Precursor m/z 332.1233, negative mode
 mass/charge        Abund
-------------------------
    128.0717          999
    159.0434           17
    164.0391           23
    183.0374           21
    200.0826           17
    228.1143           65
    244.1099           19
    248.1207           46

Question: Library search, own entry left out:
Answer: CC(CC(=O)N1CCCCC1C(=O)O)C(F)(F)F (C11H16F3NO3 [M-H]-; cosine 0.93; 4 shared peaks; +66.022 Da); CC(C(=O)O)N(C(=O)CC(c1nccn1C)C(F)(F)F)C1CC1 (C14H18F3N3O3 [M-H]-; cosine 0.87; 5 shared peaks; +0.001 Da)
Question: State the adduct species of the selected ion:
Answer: [M-H]-
Question: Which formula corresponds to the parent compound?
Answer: C14H18F3N3O3
Question: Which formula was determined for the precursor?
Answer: C14H17F3N3O3-
Question: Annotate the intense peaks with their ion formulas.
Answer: 248.1207 C13H15FN3O-; 228.1143 C13H14N3O-; 128.0717 C6H10NO2-
Question: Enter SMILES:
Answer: Cn1ccnc1C(CC(=O)N1CCCCC1C(=O)O)C(F)(F)F
Question: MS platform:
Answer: Bruker timsTOF Pro 2
Question: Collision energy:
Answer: 40 eV
Question: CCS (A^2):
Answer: 168.8
